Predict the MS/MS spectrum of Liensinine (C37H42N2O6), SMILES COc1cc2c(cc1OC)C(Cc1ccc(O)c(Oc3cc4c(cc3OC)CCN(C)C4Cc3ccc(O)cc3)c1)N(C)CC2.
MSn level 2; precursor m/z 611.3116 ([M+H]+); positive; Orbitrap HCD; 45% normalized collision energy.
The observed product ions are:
58.0650:2 107.0490:8 121.0647:3 151.0753:3 165.0912:3 174.0915:4 175.0995:3 176.1072:13 189.0913:10 191.0945:2 192.1021:3 206.1180:100 239.1071:2 240.1150:3 252.1151:7 267.1021:2
